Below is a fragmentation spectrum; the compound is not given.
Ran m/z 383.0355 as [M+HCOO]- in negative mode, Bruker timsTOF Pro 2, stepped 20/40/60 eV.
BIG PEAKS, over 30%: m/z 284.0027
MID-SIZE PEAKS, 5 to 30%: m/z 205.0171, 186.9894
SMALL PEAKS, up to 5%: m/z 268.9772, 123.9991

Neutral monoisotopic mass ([M+HCOO]-): 383.0355 - 44.9982 = 338.0373 Da
Exam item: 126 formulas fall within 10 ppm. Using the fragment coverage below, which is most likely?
C10H7F5N6S 0.0 ppm, 100%
C9H10Cl2F2N8 -0.2 ppm, 100%
C12H13F3N2O2S2 +0.7 ppm, 100%
C10H10N8O2S2 +1.4 ppm, 100%
While C12H13F3N2O2S2 and C10H7F5N6S explain an equal share of the peaks, the assignment goes to C12H13F3N2O2S2 (+0.7 ppm, RDBE 6).
Given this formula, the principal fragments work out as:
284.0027 C9H9F3NO2S2-, loss of C4H5NO2
186.9894 C7H7O2S2-, loss of C6H7F3N2O2
Fragments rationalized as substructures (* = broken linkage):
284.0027 *N(CC(F)(F)F)S(=O)(=O)c1ccc(SC)cc1
186.9894 *S(=O)(=O)c1ccc(SC)cc1
We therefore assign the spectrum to CSc1ccc(S(=O)(=O)N(CCC#N)CC(F)(F)F)cc1, a compound of formula C12H13F3N2O2S2.
